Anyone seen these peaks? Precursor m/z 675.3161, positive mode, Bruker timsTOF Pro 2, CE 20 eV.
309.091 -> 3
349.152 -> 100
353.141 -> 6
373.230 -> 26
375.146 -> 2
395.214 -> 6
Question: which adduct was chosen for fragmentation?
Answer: [2M+Na]+
Question: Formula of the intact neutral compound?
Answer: C19H22N2O3
